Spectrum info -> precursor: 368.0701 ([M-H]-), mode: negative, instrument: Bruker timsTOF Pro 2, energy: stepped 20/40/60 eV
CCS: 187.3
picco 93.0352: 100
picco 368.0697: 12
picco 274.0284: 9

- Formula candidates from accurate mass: C10H20Cl2F3N5S (+1.4 ppm), C20H16ClNO4 (+1.6 ppm), C10H19F3NO8P (-7.2 ppm); 137 CHNOPSFCl formulas within 10 ppm
- Molecular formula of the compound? C20H16ClNO4
- Major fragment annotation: 274.0284 C14H9ClNO3-; 93.0352 C6H5O-
- Predicted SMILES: O=C(NC1COc2c(Cl)cccc21)c1occc1COc1ccccc1
